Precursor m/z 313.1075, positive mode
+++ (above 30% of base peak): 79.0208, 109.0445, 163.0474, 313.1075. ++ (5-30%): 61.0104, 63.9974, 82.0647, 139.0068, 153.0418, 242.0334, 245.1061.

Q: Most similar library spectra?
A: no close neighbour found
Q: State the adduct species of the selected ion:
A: [M+Na]+
Q: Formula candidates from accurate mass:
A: C6H17ClF2N8O (+0.3 ppm), C14H15FN4O2 (+1.3 ppm), C11H16F2N4O3 (-2.6 ppm); 13 CHNOPSFCl formulas within 5 ppm
Q: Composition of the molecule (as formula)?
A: C14H15FN4O2
Q: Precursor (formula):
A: C14H15FN4NaO2+
Q: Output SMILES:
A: c1(NC(=O)N2CCCC2)nc(Cc2ccc(F)cc2)no1
Q: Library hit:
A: N-{3-[(4-fluorophenyl)methyl]-1,2,4-oxadiazol-5-yl}pyrrolidine-1-carboxamide
Q: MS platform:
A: Orbitrap ID-X
Q: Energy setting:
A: NCE 20/30/60 merged
